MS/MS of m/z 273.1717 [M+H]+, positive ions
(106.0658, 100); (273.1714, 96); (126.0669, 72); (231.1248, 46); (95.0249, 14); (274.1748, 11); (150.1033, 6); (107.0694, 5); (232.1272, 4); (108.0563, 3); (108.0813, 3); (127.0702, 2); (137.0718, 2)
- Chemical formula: C15H20N4O
- Top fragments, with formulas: 231.1248 C12H15N4O+, 150.1033 C8H12N3+, 126.0669 C5H8N3O+, 108.0813 C7H10N+, 108.0563 C5H6N3+, 106.0658 C7H8N+, 95.0249 C4H3N2O+
- Structure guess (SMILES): CC(c1cccnc1)N(C)C(=O)c1ccnn1C(C)C
- Instrument: Bruker timsTOF Pro 2
- Collision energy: 20 eV
- Collision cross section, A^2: 169.9
